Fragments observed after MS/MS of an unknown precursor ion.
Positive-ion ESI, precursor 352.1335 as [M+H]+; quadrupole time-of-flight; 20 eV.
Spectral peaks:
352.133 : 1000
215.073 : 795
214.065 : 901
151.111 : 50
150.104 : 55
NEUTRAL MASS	351.1253
PRECURSOR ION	C16H22N3O4S+
FRAGMENTS	150.104 C8H12N3+
FORMULA	C16H21N3O4S
RDBE	8
GROUPS	sulfone, benzene ring
SMILES	CCOc1ccc(OC(C)c2nnc3n2CCS(=O)(=O)CC3)cc1
